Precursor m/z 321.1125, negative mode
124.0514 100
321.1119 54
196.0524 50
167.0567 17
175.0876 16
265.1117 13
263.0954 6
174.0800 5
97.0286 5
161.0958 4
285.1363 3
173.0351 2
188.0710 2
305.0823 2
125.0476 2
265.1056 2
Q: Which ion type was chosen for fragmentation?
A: [M-H]-
Q: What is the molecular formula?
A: C15H19ClN4O2
Q: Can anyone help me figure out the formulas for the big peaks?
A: 167.0567 C6H7N4O2-; 161.0958 C11H13O-; 124.0514 C5H6N3O-
Q: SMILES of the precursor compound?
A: CC(C)c1ccc(C(=O)NCCCc2nc(=O)[nH][nH]2)cc1Cl
Q: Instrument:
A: Bruker timsTOF Pro 2
Q: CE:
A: 40 eV
Q: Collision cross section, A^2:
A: 179.2
